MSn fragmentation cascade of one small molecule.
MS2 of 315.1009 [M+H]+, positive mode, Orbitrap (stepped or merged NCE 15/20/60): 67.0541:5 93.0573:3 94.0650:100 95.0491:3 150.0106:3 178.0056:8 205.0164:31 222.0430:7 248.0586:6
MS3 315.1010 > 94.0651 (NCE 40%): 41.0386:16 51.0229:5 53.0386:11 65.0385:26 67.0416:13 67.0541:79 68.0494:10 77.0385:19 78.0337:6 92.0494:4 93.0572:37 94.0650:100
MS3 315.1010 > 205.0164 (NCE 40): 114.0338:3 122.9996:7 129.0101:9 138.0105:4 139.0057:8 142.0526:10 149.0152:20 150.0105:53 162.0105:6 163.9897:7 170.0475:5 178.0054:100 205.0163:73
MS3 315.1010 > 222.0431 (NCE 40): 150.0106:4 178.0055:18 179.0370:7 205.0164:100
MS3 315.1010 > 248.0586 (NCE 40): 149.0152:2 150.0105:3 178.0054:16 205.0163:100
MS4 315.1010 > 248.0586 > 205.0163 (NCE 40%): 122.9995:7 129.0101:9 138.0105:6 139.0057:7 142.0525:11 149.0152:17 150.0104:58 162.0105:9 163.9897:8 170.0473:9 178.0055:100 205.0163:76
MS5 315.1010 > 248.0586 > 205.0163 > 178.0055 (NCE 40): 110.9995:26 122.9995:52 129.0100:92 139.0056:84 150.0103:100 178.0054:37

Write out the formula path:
C16H16ClN4O+ -(C10H8ClN3O)-> C6H8N+
C16H16ClN4O+ -(C6H10N2)-> C10H6ClN2O+
C16H16ClN4O+ -(C6H7N)-> C10H9ClN3O+
C16H16ClN4O+ -(C4H5N)-> C12H11ClN3O+ -(C2H5N)-> C10H6ClN2O+ -(CHN)-> C9H5ClNO+
FORMULA: C16H15ClN4O
SMILES: CC(NC(=O)c1cn[nH]c1-c1cccc(Cl)c1)c1ccc[nH]1
